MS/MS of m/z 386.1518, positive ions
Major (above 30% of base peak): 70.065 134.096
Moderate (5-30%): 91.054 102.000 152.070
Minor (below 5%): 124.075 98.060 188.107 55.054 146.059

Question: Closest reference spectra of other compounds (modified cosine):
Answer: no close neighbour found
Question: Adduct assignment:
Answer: [M+H]+
Question: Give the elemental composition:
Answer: C20H23N3O3S
Question: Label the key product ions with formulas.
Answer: 152.070 C8H10NO2+; 134.096 C9H12N+; 102.000 C3H4NOS+; 91.054 C7H7+; 70.065 C4H8N+
Question: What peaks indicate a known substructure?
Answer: 70.065 = pyrrolinium (proline/pyrrolidine immonium)
Question: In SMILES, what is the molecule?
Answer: Cc1ccc(N2CC(C(=O)N3CCC(Oc4nccs4)C3)CC2=O)cc1C
Question: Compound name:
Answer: 1-(3,4-dimethylphenyl)-4-[3-(1,3-thiazol-2-yloxy)pyrrolidine-1-carbonyl]pyrrolidin-2-one
Question: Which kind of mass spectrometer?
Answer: Orbitrap ID-X
Question: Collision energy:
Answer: NCE 60%
